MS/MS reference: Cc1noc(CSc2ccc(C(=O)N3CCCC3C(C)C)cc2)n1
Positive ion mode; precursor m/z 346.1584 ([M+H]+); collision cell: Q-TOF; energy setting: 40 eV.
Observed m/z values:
69.045:4[C3H5N2+] 83.024:2[C3H3N2O+] 110.035:3 121.011:5[C7H5S+] 125.016:4 132.045:3[C8H6NO+] 135.998:17 148.022:17[C8H6NS+] 149.006:55[C8H5OS+] 151.006:4 205.043:3[C10H9N2OS+] 224.031:2[C12H6N3S+] 233.039:100[C11H9N2O2S+] 235.036:6 239.041:5 249.119:4[C14H19NOS+] 251.042:4 265.020:2 265.057:3
Collision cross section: 181.4
